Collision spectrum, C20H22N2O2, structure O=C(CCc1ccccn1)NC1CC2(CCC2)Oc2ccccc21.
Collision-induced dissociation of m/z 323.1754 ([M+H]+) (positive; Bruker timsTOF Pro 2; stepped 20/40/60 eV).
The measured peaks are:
77.0384/103 [C6H5+]  79.0542/66 [C6H7+]  91.0544/396 [C7H7+]  106.0654/257 [C7H8N+]  107.0494/324 [C7H7O+]  115.0544/63 [C9H7+]  117.0700/89 [C9H9+]  127.0545/118 [C10H7+]  129.0697/45 [C10H9+]  131.0495/933 [C9H7O+]  134.0605/1000 [C8H8NO+]  145.0650/126 [C10H9O+]  145.1015/97 [C11H13+]  151.0872/156 [C8H11N2O+]  173.0965/715 [C12H13O+]  323.1759/187 [C20H23N2O2+]
Collision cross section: 185.0
